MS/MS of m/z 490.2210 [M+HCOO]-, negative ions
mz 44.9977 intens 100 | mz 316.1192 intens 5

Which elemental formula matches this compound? C24H27N7O2. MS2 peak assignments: 316.1192 C18H14N5O-. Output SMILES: O=C(N)C1CCN(C(=O)CCc2nnc3c4cc(-c5cc(C)ccc5C)nn4ccn23)CC1. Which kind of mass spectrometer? Orbitrap ID-X. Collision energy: 60% (normalized).
